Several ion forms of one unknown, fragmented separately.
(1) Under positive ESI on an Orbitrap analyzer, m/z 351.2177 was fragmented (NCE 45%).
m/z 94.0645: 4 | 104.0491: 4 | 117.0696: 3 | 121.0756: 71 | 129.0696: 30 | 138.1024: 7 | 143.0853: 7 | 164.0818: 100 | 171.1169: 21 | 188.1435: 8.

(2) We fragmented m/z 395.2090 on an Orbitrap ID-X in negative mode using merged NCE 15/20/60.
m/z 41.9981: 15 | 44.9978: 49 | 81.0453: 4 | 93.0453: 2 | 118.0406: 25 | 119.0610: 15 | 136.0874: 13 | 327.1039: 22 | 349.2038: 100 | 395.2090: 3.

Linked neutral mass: 350.2104 from 351.2177 as [M+H]+, 350.2108 from 395.2090 as [M+HCOO]-
Q: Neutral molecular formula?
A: C21H26N4O
Q: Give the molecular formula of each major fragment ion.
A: from the [M+HCOO]- precursor, 136.0874 C7H10N3-; 119.0610 C7H7N2-; 118.0406 C6H4N3-; 81.0453 C4H5N2-; 41.9981 CNO-
Q: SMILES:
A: C1CC(NC(=O)NC2C3CCC2Cc2ccccc2C3)Cc2[nH]cnc21
